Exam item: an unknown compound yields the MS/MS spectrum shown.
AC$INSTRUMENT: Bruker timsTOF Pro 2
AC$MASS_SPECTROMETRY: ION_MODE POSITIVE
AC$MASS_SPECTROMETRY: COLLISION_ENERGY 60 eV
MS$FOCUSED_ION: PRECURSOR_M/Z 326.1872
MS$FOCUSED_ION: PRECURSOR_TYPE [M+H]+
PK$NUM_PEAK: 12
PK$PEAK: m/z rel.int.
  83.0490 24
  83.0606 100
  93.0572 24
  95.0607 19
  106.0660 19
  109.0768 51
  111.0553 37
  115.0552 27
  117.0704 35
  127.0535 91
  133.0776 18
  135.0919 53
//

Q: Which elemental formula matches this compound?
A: C19H23N3O2
Q: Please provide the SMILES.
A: Cn1cncc1C1CC(NC(=O)C2CC2c2ccccc2)CCO1
Q: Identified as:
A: N-[2-(1-methyl-1H-imidazol-5-yl)oxan-4-yl]-2-phenylcyclopropane-1-carboxamide
